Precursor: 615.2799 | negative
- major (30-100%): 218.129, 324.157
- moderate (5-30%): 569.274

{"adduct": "[M+HCOO]-", "formula": "C29H34N10O3", "precursor_ion": "C30H35N10O5-", "class": "Benzenoids > Benzene and substituted derivatives > N-phenylureas", "groups": "amide; tertiary amine; urea; benzene ring; piperazine; morpholine; pyrimidine", "smiles": "CCn1nnc2c(N3CCOCC3)nc(-c3ccc(NC(=O)Nc4ccc(C(=O)N5CCN(C)CC5)cc4)cc3)nc21", "instrument": "Orbitrap ID-X", "collision_energy": "NCE 15%"}
